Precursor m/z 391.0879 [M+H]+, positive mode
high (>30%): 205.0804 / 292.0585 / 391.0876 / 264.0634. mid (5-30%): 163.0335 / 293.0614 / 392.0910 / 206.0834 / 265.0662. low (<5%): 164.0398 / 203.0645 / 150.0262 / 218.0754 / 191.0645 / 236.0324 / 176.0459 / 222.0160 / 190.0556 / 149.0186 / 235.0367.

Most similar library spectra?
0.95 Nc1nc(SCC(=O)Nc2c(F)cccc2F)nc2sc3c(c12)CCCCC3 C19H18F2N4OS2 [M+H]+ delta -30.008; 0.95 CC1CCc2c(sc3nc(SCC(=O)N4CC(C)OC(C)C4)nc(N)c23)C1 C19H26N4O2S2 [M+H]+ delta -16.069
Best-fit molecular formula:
C15H17F3N4OS2
Translate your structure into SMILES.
CC1CCc2c(sc3nc(SCC(=O)NCC(F)(F)F)nc(N)c23)C1
Instrument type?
Bruker timsTOF Pro 2
Which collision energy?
20/40/60 eV combined
Collision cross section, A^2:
188.7
